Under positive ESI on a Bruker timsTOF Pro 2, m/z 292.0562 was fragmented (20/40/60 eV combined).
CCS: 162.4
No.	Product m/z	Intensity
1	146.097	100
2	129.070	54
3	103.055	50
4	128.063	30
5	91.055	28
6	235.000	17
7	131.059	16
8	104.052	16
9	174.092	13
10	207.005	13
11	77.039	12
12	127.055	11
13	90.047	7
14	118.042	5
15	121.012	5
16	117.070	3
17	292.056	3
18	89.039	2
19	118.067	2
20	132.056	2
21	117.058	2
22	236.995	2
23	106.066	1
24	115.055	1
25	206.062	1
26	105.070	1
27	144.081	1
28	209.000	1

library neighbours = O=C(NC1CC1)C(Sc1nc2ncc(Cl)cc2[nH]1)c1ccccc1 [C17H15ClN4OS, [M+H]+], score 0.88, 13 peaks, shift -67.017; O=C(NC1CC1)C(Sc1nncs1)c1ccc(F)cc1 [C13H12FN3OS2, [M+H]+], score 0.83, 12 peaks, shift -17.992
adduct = [M+H]+
candidate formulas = C13H13N3OS2 (-3.7 ppm), C11H12F2NO4P (+5.9 ppm), C10H14ClF4NS (+6.1 ppm), C10H11F6NS (-9.3 ppm), C8H19ClNO4PS (+9.7 ppm); 53 CHNOPSFCl formulas within 10 ppm
formula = C13H13N3OS2
fragments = 235.000 C10H7N2OS2+; 207.005 C9H7N2S2+; 174.092 C11H12NO+; 146.097 C10H12N+; 104.052 C4H10NS+; 103.055 C8H7+; 91.055 C7H7+; 77.039 C6H5+
diagnostic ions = 91.055 = benzyl/tropylium, 77.039 = phenyl
name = N-cyclopropyl-2-phenyl-2-(1,3,4-thiadiazol-2-ylsulfanyl)acetamide
smiles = n1ncsc1SC(C(=O)NC1CC1)c1ccccc1
